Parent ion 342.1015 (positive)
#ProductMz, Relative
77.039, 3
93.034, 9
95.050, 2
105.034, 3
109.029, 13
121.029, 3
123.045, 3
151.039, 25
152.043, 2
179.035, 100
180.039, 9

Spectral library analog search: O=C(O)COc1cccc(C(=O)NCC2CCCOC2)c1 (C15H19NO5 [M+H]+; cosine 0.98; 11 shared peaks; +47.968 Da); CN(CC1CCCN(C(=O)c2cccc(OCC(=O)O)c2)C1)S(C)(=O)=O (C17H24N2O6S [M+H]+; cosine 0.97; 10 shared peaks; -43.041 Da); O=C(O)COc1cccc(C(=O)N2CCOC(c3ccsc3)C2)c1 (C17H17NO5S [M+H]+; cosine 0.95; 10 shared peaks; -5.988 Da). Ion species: [M+H]+. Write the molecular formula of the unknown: C15H19NO6S. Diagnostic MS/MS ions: 105.034 = benzoyl; 77.039 = phenyl. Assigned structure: O=S1(=O)CCN(C(=O)c2cccc(OCC(=O)O)c2)CC(C)C1. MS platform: Bruker timsTOF Pro 2. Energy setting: 40 eV. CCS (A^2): 171.4.
